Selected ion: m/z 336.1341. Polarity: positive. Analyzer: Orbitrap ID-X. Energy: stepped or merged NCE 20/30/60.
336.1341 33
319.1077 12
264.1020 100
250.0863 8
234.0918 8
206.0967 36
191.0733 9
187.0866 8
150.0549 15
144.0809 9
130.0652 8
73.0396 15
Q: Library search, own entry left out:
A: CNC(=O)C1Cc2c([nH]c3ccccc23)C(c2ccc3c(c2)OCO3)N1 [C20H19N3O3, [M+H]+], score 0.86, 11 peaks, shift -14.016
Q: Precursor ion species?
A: [M+H]+
Q: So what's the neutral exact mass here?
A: 335.1270
Q: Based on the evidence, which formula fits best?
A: C19H17N3O3
Q: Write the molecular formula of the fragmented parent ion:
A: C19H18N3O3+
Q: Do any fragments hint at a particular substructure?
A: 130.0652 = indolylmethyl (quinolinium)
Q: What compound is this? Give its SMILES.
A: NC(=O)C1Cc2c([nH]c3ccccc23)C(c2ccc3c(c2)OCO3)N1
